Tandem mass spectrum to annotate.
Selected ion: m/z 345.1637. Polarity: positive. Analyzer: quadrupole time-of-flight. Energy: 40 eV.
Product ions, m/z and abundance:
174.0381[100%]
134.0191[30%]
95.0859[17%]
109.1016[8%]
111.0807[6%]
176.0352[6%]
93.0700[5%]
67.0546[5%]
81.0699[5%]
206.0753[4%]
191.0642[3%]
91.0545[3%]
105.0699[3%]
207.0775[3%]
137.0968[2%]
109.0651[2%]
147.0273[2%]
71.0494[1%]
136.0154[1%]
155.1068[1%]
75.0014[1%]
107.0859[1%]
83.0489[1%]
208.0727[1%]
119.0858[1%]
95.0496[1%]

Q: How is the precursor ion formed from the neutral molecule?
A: [M+H]+
Q: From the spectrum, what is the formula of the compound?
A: C19H24N2O2S
Q: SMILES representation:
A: CCC1CC(CC(=O)NCc2nc(-c3ccccc3)cs2)CCO1
